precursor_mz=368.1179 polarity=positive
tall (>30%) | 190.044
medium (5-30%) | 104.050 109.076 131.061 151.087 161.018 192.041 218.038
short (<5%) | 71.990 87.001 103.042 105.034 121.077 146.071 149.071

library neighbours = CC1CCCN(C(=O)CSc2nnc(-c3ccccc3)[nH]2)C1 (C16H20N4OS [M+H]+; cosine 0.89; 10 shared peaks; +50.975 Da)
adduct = [M+H]+
candidate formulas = C18H17N5O2S (+0.9 ppm), C11H23F2NO8S (-1.7 ppm), C14H23Cl2F4NO (+3.7 ppm), C25H18ClN (-5.9 ppm), C10H24F2N3O5PS (-9.8 ppm); 109 CHNOPSFCl formulas within 10 ppm
formula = C18H17N5O2S
precursor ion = C18H18N5O2S+
smiles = c1cc(NC(=O)CSc2nnc(-c3ccccc3)[nH]2)ccc1NC(C)=O
instrument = Bruker timsTOF Pro 2
collision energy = 40 eV
ccs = 192.4
